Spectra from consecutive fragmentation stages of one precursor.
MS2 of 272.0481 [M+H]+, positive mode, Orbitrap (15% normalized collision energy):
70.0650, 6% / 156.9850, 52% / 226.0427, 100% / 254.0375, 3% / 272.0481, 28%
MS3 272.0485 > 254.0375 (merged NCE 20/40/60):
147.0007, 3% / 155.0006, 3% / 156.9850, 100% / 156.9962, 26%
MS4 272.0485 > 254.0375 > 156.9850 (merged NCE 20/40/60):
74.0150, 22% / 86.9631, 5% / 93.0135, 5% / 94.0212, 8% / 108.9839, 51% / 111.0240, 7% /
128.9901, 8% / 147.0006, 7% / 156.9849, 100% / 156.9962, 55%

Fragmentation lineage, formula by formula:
C12H12ClFNO3+ -(H2O)-> C12H10ClFNO2+ -(C5H7NO)-> C7H3ClFO+
Provide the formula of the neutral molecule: C12H11ClFNO3. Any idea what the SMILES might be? O=C(O)C1CCCN1C(=O)c1cccc(F)c1Cl. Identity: (2R)-1-(2-chloro-3-fluorobenzoyl)pyrrolidine-2-carboxylic acid.
